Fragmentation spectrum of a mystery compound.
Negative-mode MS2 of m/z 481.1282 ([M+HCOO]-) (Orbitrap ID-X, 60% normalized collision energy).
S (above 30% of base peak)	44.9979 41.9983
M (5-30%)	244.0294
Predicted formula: C23H21ClN4O3
Translate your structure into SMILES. COc1ccc(C(C)NC(=O)Cn2cccc2-c2nc(-c3cccc(Cl)c3)no2)cc1
